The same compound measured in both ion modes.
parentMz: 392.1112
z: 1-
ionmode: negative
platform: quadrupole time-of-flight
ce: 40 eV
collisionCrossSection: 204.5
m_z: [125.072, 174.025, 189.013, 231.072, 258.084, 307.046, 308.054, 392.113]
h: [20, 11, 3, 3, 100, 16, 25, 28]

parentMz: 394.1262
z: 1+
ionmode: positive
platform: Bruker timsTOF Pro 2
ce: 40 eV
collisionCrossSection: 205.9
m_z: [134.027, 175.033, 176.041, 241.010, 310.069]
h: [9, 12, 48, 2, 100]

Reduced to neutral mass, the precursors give 393.1185 from 392.1112 as [M-H]-; 393.1189 from 394.1262 as [M+H]+.
formula	C18H23N3O3S2
fragments	from the [M+H]+ precursor, 310.069 C13H16N3O2S2+; 176.041 C9H8N2S+; 175.033 C9H7N2S+; 134.027 C4H8NO2S+
smiles	CCCCC(=O)Nc1nc(-c2ccc(S(=O)(=O)N3CCCC3)cc2)cs1
name	N-{4-[4-(pyrrolidine-1-sulfonyl)phenyl]-1,3-thiazol-2-yl}pentanamide
